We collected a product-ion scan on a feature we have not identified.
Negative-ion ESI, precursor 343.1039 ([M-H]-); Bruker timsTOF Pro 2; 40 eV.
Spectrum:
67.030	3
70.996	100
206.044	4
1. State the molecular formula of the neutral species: C17H17FN4OS
2. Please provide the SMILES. Cc1nc(Cc2ccc(F)cc2)sc1C(=O)NCCn1ccnc1
3. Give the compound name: 2-[(4-fluorophenyl)methyl]-N-[2-(1H-imidazol-1-yl)ethyl]-4-methyl-1,3-thiazole-5-carboxamide
